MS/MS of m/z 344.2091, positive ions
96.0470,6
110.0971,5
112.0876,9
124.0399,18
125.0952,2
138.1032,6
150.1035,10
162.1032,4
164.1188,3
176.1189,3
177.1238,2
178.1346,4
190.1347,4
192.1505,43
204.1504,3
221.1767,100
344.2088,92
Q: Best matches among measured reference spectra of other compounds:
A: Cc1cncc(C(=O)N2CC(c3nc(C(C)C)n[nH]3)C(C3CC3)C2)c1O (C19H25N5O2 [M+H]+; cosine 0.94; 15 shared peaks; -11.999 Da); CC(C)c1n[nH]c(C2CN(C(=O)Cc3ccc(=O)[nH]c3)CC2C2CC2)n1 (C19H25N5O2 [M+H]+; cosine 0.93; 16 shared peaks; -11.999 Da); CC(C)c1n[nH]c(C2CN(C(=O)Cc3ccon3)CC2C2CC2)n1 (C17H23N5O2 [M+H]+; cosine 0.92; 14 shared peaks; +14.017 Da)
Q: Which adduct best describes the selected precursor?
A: [M+H]+
Q: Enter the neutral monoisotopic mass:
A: 343.2008
Q: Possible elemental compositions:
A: C18H25N5O2 (+2.9 ppm), C14H30FNO7 (+3.5 ppm), C18H33NOS2 (+4.3 ppm), C15H26F5N3 (-8.3 ppm); 27 CHNOPSFCl formulas within 10 ppm
Q: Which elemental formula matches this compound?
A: C18H25N5O2
Q: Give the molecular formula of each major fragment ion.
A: 221.1767 C12H21N4+, 192.1505 C11H18N3+, 150.1035 C8H12N3+, 124.0399 C6H6NO2+, 112.0876 C5H10N3+
Q: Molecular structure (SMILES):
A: Cc1cc(CC(=O)N2CC(c3nc(C(C)C)n[nH]3)C(C3CC3)C2)no1
Q: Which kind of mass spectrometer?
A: Bruker timsTOF Pro 2
Q: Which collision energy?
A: stepped 20/40/60 eV
Q: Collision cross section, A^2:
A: 179.9
